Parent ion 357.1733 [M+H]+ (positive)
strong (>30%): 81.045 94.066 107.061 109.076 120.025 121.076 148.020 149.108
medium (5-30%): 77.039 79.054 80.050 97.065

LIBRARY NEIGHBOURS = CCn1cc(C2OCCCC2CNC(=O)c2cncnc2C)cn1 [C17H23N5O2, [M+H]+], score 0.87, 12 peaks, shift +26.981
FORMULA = C19H21FN4O2
FRAGMENTS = 148.020 C8H3FNO+, 109.076 C6H9N2+, 94.066 C6H8N+
DIAGNOSTIC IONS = 77.039 = phenyl
GROUPS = amide, nitrile, benzene ring, pyrazole, aryl fluoride
SMILES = CCn1cc(C2OCCCC2CNC(=O)c2ccc(F)c(C#N)c2)cn1
INSTRUMENT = Bruker timsTOF Pro 2
COLLISION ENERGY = 60 eV
CCS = 194.2
